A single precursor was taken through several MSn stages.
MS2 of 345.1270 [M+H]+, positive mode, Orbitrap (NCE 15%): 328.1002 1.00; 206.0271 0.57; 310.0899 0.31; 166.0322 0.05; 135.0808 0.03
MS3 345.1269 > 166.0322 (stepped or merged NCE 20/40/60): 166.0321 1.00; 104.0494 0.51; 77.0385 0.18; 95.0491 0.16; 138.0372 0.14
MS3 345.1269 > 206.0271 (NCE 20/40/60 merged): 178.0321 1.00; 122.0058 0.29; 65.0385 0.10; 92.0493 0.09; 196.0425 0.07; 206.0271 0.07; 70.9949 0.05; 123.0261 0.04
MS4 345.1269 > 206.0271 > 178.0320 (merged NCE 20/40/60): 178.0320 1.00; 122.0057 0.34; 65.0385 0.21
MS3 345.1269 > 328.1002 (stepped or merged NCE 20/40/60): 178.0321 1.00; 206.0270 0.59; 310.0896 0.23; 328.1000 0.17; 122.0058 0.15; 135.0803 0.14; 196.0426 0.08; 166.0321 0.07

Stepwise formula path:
C18H21N2O3S+ -(C10H13NO2)-> C8H8NOS+
C18H21N2O3S+ -(C8H13NO)-> C10H8NO2S+ -(CO)-> C9H8NOS+
C18H21N2O3S+ -(H3N)-> C18H18NO3S+
Formula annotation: C18H20N2O3S
Top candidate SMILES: Cc1cc(C)cc(OCC(=O)Nc2sc3c(c2C(N)=O)CCC3)c1
